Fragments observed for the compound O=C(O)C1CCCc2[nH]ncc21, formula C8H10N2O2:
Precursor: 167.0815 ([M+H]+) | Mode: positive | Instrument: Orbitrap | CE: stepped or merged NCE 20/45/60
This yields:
S [>30%]	121.0758 [C7H9N2+]	167.0812 [C8H11N2O2+]
M [5-30%]	67.0539 [C5H7+]	80.0492 [C5H6N+]	81.0445 [C4H5N2+]	94.0649 [C6H8N+]	95.0489	95.0726
W [<5%]	53.0384 [C4H5+]	67.0414	81.0570	93.0445 [C5H5N2+]	104.0493 [C7H6N+]	106.0523 [C6H6N2+]
